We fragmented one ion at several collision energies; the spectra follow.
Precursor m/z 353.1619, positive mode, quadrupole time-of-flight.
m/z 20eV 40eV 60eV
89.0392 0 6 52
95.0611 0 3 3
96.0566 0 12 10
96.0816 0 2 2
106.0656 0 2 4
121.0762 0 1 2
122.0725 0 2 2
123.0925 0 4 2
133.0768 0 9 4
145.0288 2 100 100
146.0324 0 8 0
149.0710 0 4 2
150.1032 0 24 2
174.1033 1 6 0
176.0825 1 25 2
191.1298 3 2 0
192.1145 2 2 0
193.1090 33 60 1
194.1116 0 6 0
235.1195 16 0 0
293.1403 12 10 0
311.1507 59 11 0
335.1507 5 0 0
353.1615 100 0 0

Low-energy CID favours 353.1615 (C19H21N4O3+), whereas high-energy CID favours 145.0288 (C9H5O2+).
{"adduct": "[M+H]+", "formula": "C19H20N4O3", "smiles": "N1(C(=O)c2cc3ccccc3o2)CCCC(c2n[nH]cc2NC(C)=O)C1"}
